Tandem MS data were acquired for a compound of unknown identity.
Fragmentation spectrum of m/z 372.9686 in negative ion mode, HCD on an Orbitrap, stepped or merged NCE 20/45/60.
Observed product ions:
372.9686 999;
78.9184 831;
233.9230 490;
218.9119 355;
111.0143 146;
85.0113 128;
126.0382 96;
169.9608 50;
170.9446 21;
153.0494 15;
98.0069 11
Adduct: [M-H]-
Formula: C13H15BrN2O2S2
Groups: sulfonamide; benzene ring; thiazole; aryl bromide
Smiles: Cc1nc(C)c(CCNS(=O)(=O)c2ccc(Br)cc2)s1
